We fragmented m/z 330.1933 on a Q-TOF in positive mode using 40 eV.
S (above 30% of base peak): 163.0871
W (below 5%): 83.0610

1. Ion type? [M+H]+
2. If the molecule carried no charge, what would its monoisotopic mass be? 329.1852
3. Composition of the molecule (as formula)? C17H23N5O2
4. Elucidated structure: Cc1cnn(C2C(O)CC2NC(=O)c2nn(C)c3c2CCCC3)c1
